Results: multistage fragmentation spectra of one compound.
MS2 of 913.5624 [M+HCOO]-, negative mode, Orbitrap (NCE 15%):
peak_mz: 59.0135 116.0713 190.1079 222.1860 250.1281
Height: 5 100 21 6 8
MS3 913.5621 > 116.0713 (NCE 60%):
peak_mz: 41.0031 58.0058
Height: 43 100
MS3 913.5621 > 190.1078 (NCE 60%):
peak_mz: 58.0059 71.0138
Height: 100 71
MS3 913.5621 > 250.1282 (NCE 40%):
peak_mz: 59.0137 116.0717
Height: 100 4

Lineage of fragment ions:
C47H81N2O15- -(C42H71NO13)-> C5H10NO2-
C47H81N2O15- -(C39H65NO11)-> C8H16NO4-
{"formula": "C46H80N2O13", "name": "Tilmicosin", "smiles": "CCC1OC(=O)CC(O)C(C)C(OC2OC(C)C(O)C(N(C)C)C2O)C(CCN2CC(C)CC(C)C2)CC(C)C(=O)C=CC(C)=CC1COC1OC(C)C(O)C(OC)C1OC"}
